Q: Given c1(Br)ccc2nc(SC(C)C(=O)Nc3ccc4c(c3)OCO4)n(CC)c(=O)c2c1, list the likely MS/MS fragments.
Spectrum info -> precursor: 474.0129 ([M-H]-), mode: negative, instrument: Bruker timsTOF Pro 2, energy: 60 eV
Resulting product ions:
(329.989,5%)
(282.954,93%)
(266.979,6%)
(266.974,14%)
(254.925,74%)
(238.946,6%)
(211.917,100%)
(195.941,10%)
(195.937,7%)
(117.047,5%)
(78.917,27%)
